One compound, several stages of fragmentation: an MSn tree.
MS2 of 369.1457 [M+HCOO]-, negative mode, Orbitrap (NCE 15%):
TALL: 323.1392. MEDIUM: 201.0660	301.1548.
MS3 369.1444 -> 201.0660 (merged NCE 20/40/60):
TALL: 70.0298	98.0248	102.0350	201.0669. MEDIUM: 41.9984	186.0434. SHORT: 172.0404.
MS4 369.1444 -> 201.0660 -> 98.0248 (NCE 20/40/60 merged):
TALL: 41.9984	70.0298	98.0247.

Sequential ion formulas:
C20H21N2O5- -(C9H12O3)-> C11H9N2O2- -(C7H5N)-> C4H4NO2-
FORMULA: C19H20N2O3
SMILES: COc1ccc(CC(C)(O)CNC(=O)c2cccc(C#N)c2)cc1
